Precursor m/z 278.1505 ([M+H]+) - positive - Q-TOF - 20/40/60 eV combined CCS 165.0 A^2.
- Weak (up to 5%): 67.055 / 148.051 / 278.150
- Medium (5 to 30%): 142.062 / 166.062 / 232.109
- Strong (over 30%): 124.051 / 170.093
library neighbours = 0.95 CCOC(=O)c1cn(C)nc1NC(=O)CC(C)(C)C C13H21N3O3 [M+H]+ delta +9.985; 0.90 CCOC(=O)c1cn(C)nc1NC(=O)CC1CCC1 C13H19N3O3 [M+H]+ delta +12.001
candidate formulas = C11H20FN3O4 (-2.0 ppm), C14H19N3O3 (+2.1 ppm), C12H16FN7 (-6.8 ppm), C14H19F4N (-7.7 ppm); 11 CHNOPSFCl formulas within 10 ppm
formula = C14H19N3O3
groups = ester, amide, pyrazole
smiles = O(CC)C(=O)c1cn(C)nc1NC(=O)CC1C=CCC1
